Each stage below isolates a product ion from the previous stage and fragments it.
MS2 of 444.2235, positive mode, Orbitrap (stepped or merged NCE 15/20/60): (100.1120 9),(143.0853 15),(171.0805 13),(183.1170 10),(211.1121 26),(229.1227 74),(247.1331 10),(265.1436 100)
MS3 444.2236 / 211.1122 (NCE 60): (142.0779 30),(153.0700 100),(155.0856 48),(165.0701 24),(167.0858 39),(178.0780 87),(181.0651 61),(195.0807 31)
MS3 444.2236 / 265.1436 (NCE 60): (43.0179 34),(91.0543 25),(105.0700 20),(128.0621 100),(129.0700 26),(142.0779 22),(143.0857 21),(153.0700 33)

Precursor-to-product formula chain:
C21H34NO9+, minus C6H19NO8 gives C15H15O+
C21H34NO9+, minus C6H13NO5 gives C15H21O4+
adduct: [M+NH4]+
formula: C21H30O9
class: Terpene lactones
smiles: C=C1C(=O)OC2C1CCC(C)(O)C1CC(OC3OC(CO)C(O)C(O)C3O)C(=C)C21
